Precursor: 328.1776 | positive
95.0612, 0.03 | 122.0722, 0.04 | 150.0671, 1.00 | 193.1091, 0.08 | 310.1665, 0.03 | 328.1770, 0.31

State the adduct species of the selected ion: [M+H]+
MolecularFormula: C17H21N5O2
Which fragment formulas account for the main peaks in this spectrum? 193.1091 C9H13N4O+; 150.0671 C7H8N3O+; 122.0722 C6H8N3+
Annotated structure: CN(C)c1cnc(C(=O)N2CCN(c3ccccc3O)CC2)cn1
MS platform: Bruker timsTOF Pro 2
Collision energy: 20 eV
Collision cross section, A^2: 183.7
